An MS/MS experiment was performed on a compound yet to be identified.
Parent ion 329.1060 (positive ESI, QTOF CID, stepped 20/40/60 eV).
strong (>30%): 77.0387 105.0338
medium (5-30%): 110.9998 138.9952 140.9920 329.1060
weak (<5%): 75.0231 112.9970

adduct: [M+H]+
neutral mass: 328.0979
precursor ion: C18H18ClN2O2+
fragments: 138.9952 C7H4ClO+; 110.9998 C6H4Cl+; 105.0338 C7H5O+; 77.0387 C6H5+
diagnostic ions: 105.0338 = benzoyl, 77.0387 = phenyl
formula: C18H17ClN2O2
rdbe: 11
groups: amide, benzene ring, piperazine, aryl chloride
smiles: O=C(c1ccccc1)N1CCN(C(=O)c2cccc(Cl)c2)CC1
name: 1-benzoyl-4-(3-chlorobenzoyl)piperazine
